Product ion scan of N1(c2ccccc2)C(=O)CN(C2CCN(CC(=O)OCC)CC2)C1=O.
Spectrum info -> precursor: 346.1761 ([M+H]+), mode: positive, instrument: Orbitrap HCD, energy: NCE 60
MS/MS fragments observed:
dominant (above 30% of base peak): 142.086,96.080,44.049,229.097,55.054,116.070,82.065,68.049,98.096. intermediate (5-30%): 114.091,88.039,83.072,42.034,215.082,114.054,60.044,69.069,170.117,70.065,59.049.
